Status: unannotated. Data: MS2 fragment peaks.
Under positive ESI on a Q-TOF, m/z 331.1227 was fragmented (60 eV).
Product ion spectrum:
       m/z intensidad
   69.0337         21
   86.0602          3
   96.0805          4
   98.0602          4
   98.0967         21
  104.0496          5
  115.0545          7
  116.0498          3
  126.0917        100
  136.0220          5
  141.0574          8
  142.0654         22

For [M+H]+ the neutral molecule weighs 331.1227 - 1.0073 = 330.1154.
Mass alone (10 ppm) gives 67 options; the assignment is C16H18N4O2S, error +1.1 ppm, RDBE 10.
Product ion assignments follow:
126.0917 C7H12NO+, loss of C9H7N3OS
98.0967 C6H12N+, loss of C10H7N3O2S
98.0602 C5H8NO+, loss of C11H11N3OS
96.0805 C6H10N+, loss of C10H9N3O2S
69.0337 C4H5O+, loss of C12H14N4OS
Suggested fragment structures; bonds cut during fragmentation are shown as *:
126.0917 *C(CC)N1CCCC1=O
98.0602 *C(*)N1CCCC1=O
We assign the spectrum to 2-(2-oxopyrrolidin-1-yl)-N-(3-phenyl-1,2,4-thiadiazol-5-yl)butanamide, formula C16H18N4O2S, SMILES CCC(C(=O)Nc1nc(-c2ccccc2)ns1)N1CCCC1=O.
